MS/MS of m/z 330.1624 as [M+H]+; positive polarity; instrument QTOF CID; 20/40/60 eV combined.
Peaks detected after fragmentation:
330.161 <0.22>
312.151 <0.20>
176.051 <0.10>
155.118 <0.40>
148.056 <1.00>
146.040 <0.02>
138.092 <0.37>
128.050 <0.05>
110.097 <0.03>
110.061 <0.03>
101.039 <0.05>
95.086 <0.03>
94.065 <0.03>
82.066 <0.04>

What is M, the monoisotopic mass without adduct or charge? 329.1540
State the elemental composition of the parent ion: C18H21FN3O2+
List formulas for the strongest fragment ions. 312.151 C18H19FN3O+, 155.118 C8H15N2O+, 148.056 C9H7FN+
Fragment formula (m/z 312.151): C18H19FN3O+
Neutral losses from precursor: H2O (water) to 312.151
Assigned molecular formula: C18H20FN3O2
Anyone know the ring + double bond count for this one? 10
Groups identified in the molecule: amide; lactam; benzene ring; indole; aryl fluoride
SMILES: O=C(Cc1c[nH]c2cc(F)ccc12)NC1CCC(=O)NC12CCC2
